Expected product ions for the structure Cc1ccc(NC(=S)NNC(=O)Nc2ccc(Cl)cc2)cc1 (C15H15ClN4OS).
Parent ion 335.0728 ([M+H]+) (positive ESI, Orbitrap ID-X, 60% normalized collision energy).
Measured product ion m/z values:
moz = np.array([128.026,150.037,108.080,93.057,132.068,106.065,127.018,165.048])
ab = np.array([1.000,0.374,0.333,0.208,0.132,0.118,0.117,0.106])
assignment = ["C6H7ClN+","C8H8NS+","C7H10N+","C6H7N+","","C7H8N+","","C8H9N2S+"]
